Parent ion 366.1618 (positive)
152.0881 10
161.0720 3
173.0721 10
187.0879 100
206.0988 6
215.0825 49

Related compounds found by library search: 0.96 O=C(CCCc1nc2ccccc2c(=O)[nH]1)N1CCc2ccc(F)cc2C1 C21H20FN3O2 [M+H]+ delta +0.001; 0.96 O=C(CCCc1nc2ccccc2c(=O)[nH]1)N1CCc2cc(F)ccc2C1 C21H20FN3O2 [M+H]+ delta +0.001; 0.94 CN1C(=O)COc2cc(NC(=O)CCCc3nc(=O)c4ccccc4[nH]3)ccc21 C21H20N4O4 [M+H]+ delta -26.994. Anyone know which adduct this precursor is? [M+H]+. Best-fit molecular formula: C21H20FN3O2. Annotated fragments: 215.0825 C12H11N2O2+, 206.0988 C12H13FNO+, 152.0881 C9H11FN+. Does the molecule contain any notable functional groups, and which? amide; benzene ring; pyrimidine; aryl fluoride. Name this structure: 2-[4-(5-fluoro-1,2,3,4-tetrahydroisoquinolin-2-yl)-4-oxobutyl]-3,4-dihydroquinazolin-4-one. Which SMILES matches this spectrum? c1(CCCC(=O)N2CCc3c(F)cccc3C2)nc2ccccc2c(=O)[nH]1. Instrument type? Bruker timsTOF Pro 2. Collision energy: 40 eV. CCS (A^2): 190.3.
